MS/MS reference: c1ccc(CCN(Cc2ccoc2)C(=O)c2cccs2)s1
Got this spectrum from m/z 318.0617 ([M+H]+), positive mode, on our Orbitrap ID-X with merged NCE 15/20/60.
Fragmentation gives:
strong (>30%): 81.0332 110.9896
medium (5-30%): 53.0383 111.0260 128.0163 140.0163 191.0525 208.0429 220.0429 250.0357 318.0624
weak (<5%): 80.0492 97.0104 123.0261 190.0685
